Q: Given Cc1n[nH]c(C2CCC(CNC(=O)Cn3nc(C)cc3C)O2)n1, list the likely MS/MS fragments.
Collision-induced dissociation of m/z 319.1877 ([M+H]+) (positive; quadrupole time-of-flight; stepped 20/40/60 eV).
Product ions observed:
strong, above 30% of base peak: 109.076	148.087	183.125	319.188
medium, 5-30%: 82.066	112.051	122.072	137.071	165.114	166.098	301.178
weak, below 5%: 79.055	80.050	84.056	92.050	107.061	124.087	136.088	138.103	154.098
CCS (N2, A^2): 176.7
